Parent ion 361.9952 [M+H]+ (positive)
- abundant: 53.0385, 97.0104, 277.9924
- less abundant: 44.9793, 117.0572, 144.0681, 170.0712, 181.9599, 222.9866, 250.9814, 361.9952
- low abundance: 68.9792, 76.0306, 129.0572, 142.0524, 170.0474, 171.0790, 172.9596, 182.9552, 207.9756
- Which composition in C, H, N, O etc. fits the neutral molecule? C15H12BrN3OS
- Can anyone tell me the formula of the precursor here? C15H13BrN3OS+
- Annotate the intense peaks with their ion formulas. 277.9924 C11H9BrN3O+, 250.9814 C10H8BrN2O+, 222.9866 C9H8BrN2+, 170.0712 C10H8N3+, 144.0681 C9H8N2+, 142.0524 C9H6N2+, 97.0104 C5H5S+, 76.0306 C6H4+
- How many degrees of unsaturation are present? 11
- Compound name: 1-(4-bromophenyl)-3-{[(thiophen-2-yl)methyl]amino}-1,2-dihydropyrazin-2-one
- Propose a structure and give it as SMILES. c1ccsc1CNc1nccn(-c2ccc(Br)cc2)c1=O
- Instrument: Orbitrap ID-X, MSn scans merged into one pseudo-MS2
- Which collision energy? stepped or merged NCE 20/30/40/60
